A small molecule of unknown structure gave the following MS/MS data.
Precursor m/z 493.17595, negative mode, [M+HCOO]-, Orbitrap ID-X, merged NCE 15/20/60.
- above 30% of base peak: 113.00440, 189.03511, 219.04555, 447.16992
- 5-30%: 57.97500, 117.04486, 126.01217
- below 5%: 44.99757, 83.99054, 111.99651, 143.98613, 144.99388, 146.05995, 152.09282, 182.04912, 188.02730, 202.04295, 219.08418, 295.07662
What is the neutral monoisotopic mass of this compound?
448.1794
Which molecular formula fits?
C22H24N8OS
Translate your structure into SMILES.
CN(C)c1nc(N)nc(CSc2nnc(CCc3ccccc3O)n2-c2ccccc2)n1
